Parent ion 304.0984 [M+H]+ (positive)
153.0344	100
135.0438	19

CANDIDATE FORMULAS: C16H14FNO4 (+1.4 ppm), C9H22NO6PS (+1.9 ppm), C9H11F6N5 (-2.4 ppm), C12H13N7OS (+3.0 ppm); 23 CHNOPSFCl formulas within 5 ppm
FORMULA: C16H14FNO4
FRAGMENTS: 153.0344 C8H6FO2+; 135.0438 C8H7O2+
GROUPS: carboxylic acid; amide; methoxy; benzene ring; aryl fluoride
SMILES: COc1ccc(F)cc1C(=O)NCc1ccc(C(=O)O)cc1
INSTRUMENT: Orbitrap ID-X
COLLISION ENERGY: NCE 30
